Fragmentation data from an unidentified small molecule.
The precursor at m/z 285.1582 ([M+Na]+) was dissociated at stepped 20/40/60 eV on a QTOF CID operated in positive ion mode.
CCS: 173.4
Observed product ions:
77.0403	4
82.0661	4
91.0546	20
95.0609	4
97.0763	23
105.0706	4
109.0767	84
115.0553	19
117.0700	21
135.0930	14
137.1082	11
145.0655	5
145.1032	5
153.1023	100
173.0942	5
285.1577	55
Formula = C15H22N2O2
Smiles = Cc1cccc(OCCNC(=O)NC2CCCC2)c1
